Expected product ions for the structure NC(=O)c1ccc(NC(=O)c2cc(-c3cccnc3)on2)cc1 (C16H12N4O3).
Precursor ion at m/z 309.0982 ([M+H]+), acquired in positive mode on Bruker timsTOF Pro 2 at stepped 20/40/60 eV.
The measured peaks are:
79.0425(80); 80.0488(75); 90.0339(74); 92.0498(69); 104.0490(23); 105.0452(51); 106.0299(52); 118.0290(27); 118.0516(22); 119.0610(65); 120.0464(44); 129.0460(124); 146.0244(145); 147.0559(1000); 173.0349(33); 292.0726(644); 309.0990(294)
